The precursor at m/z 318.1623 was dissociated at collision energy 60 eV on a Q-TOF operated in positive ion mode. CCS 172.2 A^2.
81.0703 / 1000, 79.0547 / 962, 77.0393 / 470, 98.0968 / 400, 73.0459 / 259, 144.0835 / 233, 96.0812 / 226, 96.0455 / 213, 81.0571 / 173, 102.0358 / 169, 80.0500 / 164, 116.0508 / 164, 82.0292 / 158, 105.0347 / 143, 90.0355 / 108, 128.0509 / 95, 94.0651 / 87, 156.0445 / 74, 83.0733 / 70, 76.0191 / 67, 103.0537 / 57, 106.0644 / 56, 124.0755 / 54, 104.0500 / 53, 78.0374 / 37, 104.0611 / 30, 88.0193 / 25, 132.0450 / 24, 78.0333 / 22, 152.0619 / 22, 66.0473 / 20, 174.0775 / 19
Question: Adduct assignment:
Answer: [M+H]+
Question: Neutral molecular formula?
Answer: C17H20FN3O2
Question: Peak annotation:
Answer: 144.0835 C7H11FNO+; 98.0968 C6H12N+; 81.0703 C6H9+; 79.0547 C6H7+; 73.0459 C4H6F+
Question: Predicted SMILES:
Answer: Cc1noc(-c2ccccc2)c1NC(=O)N1CCCC(C)(F)C1
